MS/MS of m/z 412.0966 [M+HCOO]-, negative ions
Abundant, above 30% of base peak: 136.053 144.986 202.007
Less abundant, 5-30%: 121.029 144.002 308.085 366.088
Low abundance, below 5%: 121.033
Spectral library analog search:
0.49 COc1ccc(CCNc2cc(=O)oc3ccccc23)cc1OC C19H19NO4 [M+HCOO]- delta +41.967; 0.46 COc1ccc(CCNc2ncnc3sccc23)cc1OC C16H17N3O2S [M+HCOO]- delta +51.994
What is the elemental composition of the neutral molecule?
C18H19ClFNO4
Functional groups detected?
amide, methoxy, benzene ring, aryl fluoride, aryl chloride
Proposed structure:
COc1ccc(CCNC(=O)COc2ccc(F)c(Cl)c2)cc1OC
What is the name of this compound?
2-(3-chloro-4-fluorophenoxy)-N-[2-(3,4-dimethoxyphenyl)ethyl]acetamide
MS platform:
Bruker timsTOF Pro 2
Which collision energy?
20/40/60 eV combined
Collision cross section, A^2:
192.7
